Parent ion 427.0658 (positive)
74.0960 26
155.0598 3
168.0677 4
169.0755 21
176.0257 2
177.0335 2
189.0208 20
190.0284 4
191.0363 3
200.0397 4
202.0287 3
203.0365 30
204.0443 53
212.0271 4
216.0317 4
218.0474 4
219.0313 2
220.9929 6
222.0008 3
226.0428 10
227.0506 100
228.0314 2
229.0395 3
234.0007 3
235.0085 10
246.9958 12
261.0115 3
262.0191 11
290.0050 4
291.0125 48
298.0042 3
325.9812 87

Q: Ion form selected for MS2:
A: [M+H]+
Q: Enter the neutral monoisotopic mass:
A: 426.0587
Q: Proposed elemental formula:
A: C17H19ClN4O3S2
Q: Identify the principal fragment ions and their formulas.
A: 325.9812 C12H9ClN3O2S2+; 290.0050 C12H8N3O2S2+; 262.0191 C12H9ClN3S+; 226.0428 C12H8N3S+; 218.0474 C11H9ClN3+; 216.0317 C11H7ClN3+; 212.0271 C11H6N3S+; 74.0960 C4H12N+
Q: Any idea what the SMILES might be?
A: c1cc2c(cc1Cl)-c1nc(SCC(=O)N(CC)CC)ncc1S(=O)(=O)N2C
Q: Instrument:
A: Orbitrap ID-X
Q: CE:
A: 60% (normalized)
